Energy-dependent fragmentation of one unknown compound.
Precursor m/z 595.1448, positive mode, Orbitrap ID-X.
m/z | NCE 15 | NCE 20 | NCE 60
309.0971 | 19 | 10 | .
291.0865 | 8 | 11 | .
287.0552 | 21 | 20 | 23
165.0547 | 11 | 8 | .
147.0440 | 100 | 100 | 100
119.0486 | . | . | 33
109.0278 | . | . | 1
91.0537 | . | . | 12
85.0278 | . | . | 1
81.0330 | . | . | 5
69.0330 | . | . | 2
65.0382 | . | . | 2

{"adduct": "[M+H]+", "fragments": "309.0971 C15H17O7+; 291.0865 C15H15O6+; 287.0552 C15H11O6+; 165.0547 C9H9O3+; 147.0440 C9H7O2+; 119.0486 C8H7O+; 91.0537 C7H7+", "formula": "C30H26O13", "smiles": "O=C(C=Cc1ccc(O)cc1)OCC1OC(Oc2c(-c3ccc(O)cc3)oc3cc(O)cc(O)c3c2=O)C(O)C(O)C1O", "name": "Tiliroside", "reported_from": "Quercus ilex, Phlomoides spectabilis, Pteridium aquilinum, among others"}
